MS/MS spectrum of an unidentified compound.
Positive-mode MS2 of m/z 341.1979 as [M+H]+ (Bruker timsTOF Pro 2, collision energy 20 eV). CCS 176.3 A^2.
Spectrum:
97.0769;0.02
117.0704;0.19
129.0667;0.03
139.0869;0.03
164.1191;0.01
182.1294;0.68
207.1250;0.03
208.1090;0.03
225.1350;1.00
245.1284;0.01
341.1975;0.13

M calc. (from [M+H]+): 341.1979 - 1.0073 = 340.1906 Da
Accurate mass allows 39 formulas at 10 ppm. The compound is C19H24N4O2 (+2.1 ppm, 10 rings plus double bonds).
Explained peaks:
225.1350 C10H17N4O2+, loss of C9H8
208.1090 C10H14N3O2+, loss of C9H11N
182.1294 C9H16N3O+, loss of C10H9NO
139.0869 C7H11N2O+, loss of C12H14N2O
129.0667 C5H9N2O2+, loss of C14H16N2
117.0704 C9H9+, loss of C10H16N4O2
Fragmentation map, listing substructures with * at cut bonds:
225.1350 *NC(=O)N1CCOC(c2cnn(CC)c2)C1
208.1090 *C(=O)N1CCOC(c2cnn(CC)c2)C1
182.1294 *N1CCOC(c2cnn(CC)c2)C1
129.0667 *NC(=O)N1CCOC(*)C1
ID: CCn1cc(C2CN(C(=O)NC3CCc4ccccc43)CCO2)cn1  FORMULA: C19H24N4O2
Stereochemical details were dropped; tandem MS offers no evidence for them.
